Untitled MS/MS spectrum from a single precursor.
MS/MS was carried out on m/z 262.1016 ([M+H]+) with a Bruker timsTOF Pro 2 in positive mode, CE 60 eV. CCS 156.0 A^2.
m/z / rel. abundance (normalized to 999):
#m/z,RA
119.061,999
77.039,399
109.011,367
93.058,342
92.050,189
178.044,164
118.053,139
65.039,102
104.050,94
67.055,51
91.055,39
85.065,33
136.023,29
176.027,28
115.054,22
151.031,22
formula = C13H15N3OS
smiles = c1ccc(-n2cnnc2SCC2CCCO2)cc1
